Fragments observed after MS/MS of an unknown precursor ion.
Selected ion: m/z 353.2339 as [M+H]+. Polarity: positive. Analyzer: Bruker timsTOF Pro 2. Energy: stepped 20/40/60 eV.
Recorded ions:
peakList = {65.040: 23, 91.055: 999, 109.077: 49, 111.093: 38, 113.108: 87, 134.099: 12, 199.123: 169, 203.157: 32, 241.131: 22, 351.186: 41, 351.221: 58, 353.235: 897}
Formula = C21H28N4O
Smiles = Cc1n[nH]c(C)c1CCC(=O)N1CC2CN(Cc3ccccc3)CC2C1
